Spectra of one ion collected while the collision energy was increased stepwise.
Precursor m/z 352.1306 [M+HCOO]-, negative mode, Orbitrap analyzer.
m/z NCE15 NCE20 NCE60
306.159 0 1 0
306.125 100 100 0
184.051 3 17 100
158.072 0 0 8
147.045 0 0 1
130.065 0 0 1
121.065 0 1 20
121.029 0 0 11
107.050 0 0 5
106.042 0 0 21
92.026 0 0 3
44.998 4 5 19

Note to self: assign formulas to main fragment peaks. 306.125 C18H16N3O2-. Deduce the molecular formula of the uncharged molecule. C18H17N3O2. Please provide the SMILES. COc1cccc(CC(=O)Nc2ccc(-c3ccn[nH]3)cc2)c1.
